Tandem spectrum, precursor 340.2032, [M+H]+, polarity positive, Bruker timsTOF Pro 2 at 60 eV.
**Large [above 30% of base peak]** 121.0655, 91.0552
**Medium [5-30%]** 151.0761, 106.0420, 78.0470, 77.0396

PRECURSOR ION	C20H26N3O2+
DIAGNOSTIC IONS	121.0655 = methoxybenzyl, 91.0552 = benzyl/tropylium, 77.0396 = phenyl
FORMULA	C20H25N3O2
GROUPS	methoxy, secondary amine, benzene ring, imidazole
NAME	[1-(1H-1,3-benzodiazol-2-yl)-2-methylpropyl][(2,4-dimethoxyphenyl)methyl]amine
SMILES	COc1ccc(CNC(c2nc3ccccc3[nH]2)C(C)C)c(OC)c1
